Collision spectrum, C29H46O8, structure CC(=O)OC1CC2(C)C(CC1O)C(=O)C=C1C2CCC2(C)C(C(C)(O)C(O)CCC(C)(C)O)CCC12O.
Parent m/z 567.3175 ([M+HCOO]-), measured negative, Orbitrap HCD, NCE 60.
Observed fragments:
No.         Mass        norm. int.
1           44.998      1.000
2           57.034      0.082
3           59.013      0.741
4           71.050      0.067
5           83.050      0.859
6           85.029      0.028
7           101.060     0.025
8           115.076     0.167
9           123.081     0.048
10          141.091     0.037
11          159.102     0.633
12          231.138     0.026
13          245.154     0.033
14          283.170     0.052
15          301.180     0.091
16          319.192     0.039
